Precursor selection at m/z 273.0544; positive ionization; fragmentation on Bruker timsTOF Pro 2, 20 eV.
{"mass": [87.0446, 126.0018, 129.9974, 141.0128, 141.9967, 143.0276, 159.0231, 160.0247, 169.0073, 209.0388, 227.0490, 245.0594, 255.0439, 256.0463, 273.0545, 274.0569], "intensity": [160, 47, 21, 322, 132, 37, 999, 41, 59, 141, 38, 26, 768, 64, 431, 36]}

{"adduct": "[M+H]+", "formula": "C10H12N2O5S", "neutral_losses": "H2O (water) to 255.0439", "smiles": "O=C(O)c1csc(CNC(=O)C2COCCO2)n1"}
